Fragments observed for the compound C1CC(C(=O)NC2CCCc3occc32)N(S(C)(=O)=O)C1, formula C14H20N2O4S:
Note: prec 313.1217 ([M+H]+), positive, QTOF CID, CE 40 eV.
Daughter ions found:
strong (> 30 %):
121.065
medium (5–30 %):
148.043, 158.990, 70.066, 77.039
weak (≤ 5 %):
160.990, 103.056, 84.081, 95.029, 188.015
